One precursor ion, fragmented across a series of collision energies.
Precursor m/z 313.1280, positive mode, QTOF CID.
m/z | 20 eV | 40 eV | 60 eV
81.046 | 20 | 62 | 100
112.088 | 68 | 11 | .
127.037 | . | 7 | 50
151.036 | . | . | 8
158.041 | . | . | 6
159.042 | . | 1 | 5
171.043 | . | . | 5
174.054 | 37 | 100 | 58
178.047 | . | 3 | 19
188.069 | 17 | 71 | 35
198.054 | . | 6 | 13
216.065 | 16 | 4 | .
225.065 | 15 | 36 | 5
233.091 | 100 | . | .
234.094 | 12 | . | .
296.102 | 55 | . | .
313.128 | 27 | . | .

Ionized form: [M+H]+. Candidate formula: C14H15F3N4O. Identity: 2-amino-N-[(1H-imidazol-4-yl)methyl]-N-methyl-2-[3-(trifluoromethyl)phenyl]acetamide. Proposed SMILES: CN(Cc1c[nH]cn1)C(=O)C(N)c1cccc(C(F)(F)F)c1.
